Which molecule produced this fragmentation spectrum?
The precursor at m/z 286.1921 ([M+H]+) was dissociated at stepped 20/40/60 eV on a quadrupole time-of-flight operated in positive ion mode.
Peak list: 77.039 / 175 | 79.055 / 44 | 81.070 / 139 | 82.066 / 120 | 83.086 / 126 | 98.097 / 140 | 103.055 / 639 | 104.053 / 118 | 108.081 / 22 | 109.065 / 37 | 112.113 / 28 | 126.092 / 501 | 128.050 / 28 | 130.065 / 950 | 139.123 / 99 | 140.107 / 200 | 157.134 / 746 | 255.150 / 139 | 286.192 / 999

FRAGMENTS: 255.150 C16H19N2O+, 157.134 C8H17N2O+, 140.107 C8H14NO+, 130.065 C9H8N+, 126.092 C7H12NO+, 103.055 C8H7+, 98.097 C6H12N+, 77.039 C6H5+
DIAGNOSTIC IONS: 77.039 = phenyl
FORMULA: C17H23N3O
RDBE: 8
GROUPS: amide, secondary amine, nitrile, benzene ring
SMILES: CNC(=O)C1CCCCC1NC(C)c1cccc(C#N)c1
